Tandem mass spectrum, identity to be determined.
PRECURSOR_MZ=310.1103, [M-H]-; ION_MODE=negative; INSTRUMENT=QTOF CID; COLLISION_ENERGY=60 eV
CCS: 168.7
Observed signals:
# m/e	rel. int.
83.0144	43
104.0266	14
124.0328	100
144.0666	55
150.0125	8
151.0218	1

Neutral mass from [M-H]-: 310.1103 + 1.0073 = 311.1176 Da.
36 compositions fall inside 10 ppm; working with C15H18FNO5 (+2.2 ppm; RDBE 7).
Diagnostic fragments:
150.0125 C8H3FO2-, loss of C7H14NO3
144.0666 C6H10NO3-, loss of C9H7FO2
124.0328 C7H5FO-, loss of C8H12NO4
104.0266 C7H4O-, loss of C8H13FNO4
83.0144 C4H3O2-, loss of C11H14FNO3
Fragmentation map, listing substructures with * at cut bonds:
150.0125 *Oc1ccc(F)cc1CC(*)=O
144.0666 *N1CCOCC1CC(=O)O
124.0328 *c1cc(F)ccc1OC
104.0266 *c1ccc(OC)c(*)c1
Identified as c1cc(OC)c(CC(=O)N2CCOCC2CC(=O)O)cc1F (molecular formula C15H18FNO5).
